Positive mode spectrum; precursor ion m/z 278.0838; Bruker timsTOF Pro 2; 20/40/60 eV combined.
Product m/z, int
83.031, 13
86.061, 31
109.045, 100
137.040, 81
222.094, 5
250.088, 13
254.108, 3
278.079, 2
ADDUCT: [M+H-H2O]+
CANDIDATE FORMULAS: C9H15ClF5N3 (-1.3 ppm), C14H14FNO5 (+5.0 ppm), C8H15FN5O4P (+8.5 ppm); 37 CHNOPSFCl formulas within 10 ppm
FORMULA: C14H14FNO5
NEUTRAL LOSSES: CO (carbon monoxide) to 250.088
DIAGNOSTIC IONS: 109.045 = fluorobenzyl
SMILES: C1CN(C(=O)C2Cc3cc(F)ccc3O2)C(C(=O)O)CO1
